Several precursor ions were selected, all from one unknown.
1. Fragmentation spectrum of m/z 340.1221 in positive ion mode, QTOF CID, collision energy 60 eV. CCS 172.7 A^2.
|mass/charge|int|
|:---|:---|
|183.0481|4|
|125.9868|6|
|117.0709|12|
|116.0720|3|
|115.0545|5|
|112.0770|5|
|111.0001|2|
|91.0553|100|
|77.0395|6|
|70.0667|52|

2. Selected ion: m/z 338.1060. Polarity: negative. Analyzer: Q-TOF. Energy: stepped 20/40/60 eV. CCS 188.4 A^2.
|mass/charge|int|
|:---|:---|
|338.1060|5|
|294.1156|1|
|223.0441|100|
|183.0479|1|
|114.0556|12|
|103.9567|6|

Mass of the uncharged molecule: 339.1148 from 340.1221 as [M+H]+; 339.1133 from 338.1060 as [M-H]-.
Formula: C16H21NO5S
Fragments: from the [M+H]+ precursor, 117.0709 C9H9+; 112.0770 C6H10NO+; 91.0553 C7H7+; 77.0395 C6H5+; 70.0667 C4H8N+
Smiles: O=C(O)C1CCCN1C(=O)CS(=O)(=O)CCCc1ccccc1
